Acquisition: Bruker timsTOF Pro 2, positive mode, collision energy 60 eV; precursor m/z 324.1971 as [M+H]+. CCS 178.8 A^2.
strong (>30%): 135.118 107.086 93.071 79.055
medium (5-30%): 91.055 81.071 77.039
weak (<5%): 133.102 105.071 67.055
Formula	C21H25NO2
Smiles	O=C(CCc1cc2ccccc2o1)NC12CC3CC(CC(C3)C1)C2
